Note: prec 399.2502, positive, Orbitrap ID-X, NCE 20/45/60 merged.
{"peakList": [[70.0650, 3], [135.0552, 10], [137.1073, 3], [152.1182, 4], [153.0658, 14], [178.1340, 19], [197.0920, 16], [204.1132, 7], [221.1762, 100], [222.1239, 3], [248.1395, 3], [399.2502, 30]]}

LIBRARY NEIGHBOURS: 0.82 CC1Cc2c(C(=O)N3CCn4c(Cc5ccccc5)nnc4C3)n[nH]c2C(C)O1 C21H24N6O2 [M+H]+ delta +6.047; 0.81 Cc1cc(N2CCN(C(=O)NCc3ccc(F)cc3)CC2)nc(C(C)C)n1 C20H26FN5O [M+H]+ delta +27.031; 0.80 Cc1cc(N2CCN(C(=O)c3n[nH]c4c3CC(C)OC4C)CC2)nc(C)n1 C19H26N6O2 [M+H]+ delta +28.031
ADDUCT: [M+H]+
CANDIDATE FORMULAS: C21H30N6O2 (-0.3 ppm), C12H32FN10O2P (-0.5 ppm), C18H39O7P (-1.0 ppm), C13H34N8O4S (+1.4 ppm); 28 CHNOPSFCl formulas within 5 ppm
FORMULA: C21H30N6O2
SMILES: Cc1cc(N2CCN(C(=O)c3n[nH]c4c3CC(C)OC4C)CC2)nc(C(C)C)n1
